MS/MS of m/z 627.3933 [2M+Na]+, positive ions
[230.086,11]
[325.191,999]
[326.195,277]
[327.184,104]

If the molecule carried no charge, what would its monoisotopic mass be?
302.2028
What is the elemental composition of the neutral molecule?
C15H30N2O2S
MS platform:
Bruker timsTOF Pro 2
CE:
40 eV
Collision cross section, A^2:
244.4
